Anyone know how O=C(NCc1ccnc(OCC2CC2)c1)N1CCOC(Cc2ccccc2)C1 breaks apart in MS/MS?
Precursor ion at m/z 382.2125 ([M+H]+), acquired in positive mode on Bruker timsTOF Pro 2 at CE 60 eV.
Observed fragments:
Big peaks (30-100%): m/z 91.0543 151.0509
Mid-size peaks (5-30%): m/z 115.0548 117.0704 133.0400
Small peaks (0-5%): m/z 74.0600 80.0495 90.0340 105.0448 109.0522 123.0555 178.1227
